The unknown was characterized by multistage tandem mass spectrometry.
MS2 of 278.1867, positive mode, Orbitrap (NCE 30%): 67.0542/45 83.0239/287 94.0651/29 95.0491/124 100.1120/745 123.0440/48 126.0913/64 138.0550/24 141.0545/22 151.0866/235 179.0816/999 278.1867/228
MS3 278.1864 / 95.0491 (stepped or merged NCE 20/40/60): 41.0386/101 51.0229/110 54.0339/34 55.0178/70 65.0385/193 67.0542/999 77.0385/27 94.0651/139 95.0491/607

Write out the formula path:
C15H24N3O2+, minus C9H17N3O gives C6H7O+
What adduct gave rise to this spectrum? [M+H]+
Composition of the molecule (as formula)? C15H23N3O2
Top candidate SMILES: Cc1noc(C2C(C(=O)N3CCCCCC3)C2(C)C)n1
